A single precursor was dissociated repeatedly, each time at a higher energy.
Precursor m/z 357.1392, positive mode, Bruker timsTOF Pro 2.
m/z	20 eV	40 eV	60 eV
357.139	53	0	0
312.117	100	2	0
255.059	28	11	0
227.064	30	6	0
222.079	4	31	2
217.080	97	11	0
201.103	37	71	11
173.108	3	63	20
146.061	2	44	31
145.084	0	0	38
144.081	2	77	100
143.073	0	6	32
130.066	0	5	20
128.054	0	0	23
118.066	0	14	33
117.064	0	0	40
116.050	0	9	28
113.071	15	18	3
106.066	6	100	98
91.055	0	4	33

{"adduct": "[M+H]+", "fragments": "312.117 C17H18N3OS+; 255.059 C14H11N2OS+; 227.064 C13H11N2S+; 217.080 C12H13N2S+; 201.103 C12H13N2O+; 173.108 C11H13N2+; 146.061 C9H8NO+; 130.066 C9H8N+", "formula": "C18H20N4O2S", "name": "1-{[({3-[(pyridin-2-ylsulfanyl)methyl]phenyl}carbamoyl)methyl]amino}cyclopropane-1-carboxamide", "smiles": "NC(=O)C1(NCC(=O)Nc2cccc(CSc3ccccn3)c2)CC1"}
